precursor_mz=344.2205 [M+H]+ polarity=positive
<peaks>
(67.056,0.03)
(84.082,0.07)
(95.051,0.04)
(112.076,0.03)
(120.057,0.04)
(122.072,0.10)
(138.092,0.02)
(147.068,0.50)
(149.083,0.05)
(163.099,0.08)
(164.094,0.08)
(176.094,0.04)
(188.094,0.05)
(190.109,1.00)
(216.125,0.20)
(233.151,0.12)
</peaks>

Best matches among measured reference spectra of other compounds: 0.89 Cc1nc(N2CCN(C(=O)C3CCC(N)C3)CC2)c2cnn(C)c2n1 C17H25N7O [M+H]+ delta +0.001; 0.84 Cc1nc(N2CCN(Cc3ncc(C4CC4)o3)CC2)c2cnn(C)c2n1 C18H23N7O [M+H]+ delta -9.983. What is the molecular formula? C17H25N7O. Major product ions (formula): 233.151 C11H17N6+, 216.125 C11H14N5+, 190.109 C9H12N5+, 188.094 C9H10N5+, 164.094 C7H10N5+, 149.083 C7H9N4+, 147.068 C7H7N4+, 84.082 C5H10N+. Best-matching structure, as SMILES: C1CCC(N)C1C(=O)N1CCN(c2nc(C)nc3c2cnn3C)CC1. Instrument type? Bruker timsTOF Pro 2. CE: 60 eV. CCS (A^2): 179.3.
